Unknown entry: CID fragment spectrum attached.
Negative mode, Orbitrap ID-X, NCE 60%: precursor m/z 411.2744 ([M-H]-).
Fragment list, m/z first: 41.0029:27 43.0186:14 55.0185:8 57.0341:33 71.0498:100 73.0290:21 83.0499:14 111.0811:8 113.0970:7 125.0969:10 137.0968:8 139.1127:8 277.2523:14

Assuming [M-H]-, what neutral mass results? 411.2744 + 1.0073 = 412.2817 Da.
Note: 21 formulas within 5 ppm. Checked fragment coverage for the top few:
C24H41FO2S +1.3 ppm, 100%
C23H40O6 -2.0 ppm, 100%
C14H34F2N10O2 -4.2 ppm, 100%
C19H36N6O4 +4.5 ppm, 100%
Fragment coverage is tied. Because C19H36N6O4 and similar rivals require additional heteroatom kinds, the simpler C23H40O6 is chosen (-2.0 ppm; RDBE 4).
Main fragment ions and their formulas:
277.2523 C19H33O-, loss of C4H6O5
83.0499 C5H7O-, loss of C18H32O5
73.0290 C3H5O2-, loss of C20H34O4
71.0498 C4H7O-, loss of C19H32O5
57.0341 C3H5O-, loss of C20H34O5
43.0186 C2H3O-, loss of C21H36O5
41.0029 C2HO-, loss of C21H38O5
Superclass/class: Lipids and lipid-like molecules > Prenol lipids > Diterpenoids
The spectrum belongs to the C23H40O6 compound O=C(O)C(C)CC(=CC(C)=CC(C)CC(CO)CC(C)CC(C)C(C)O)C(=O)O.
Caveat: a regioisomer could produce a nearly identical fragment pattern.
